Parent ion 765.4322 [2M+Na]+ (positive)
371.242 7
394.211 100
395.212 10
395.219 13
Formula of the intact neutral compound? C21H29N3O3. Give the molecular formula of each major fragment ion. 394.211 C21H29N3NaO3+. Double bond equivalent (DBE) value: 9. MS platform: Bruker timsTOF Pro 2. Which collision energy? 60 eV. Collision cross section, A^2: 271.5.
